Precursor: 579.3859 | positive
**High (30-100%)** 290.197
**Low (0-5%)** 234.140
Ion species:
[2M+H]+
Which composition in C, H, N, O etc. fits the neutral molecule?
C15H23N5O
Determine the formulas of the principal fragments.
290.197 C15H24N5O+
Instrument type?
Bruker timsTOF Pro 2
Collision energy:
20/40/60 eV combined
CCS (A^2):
271.9
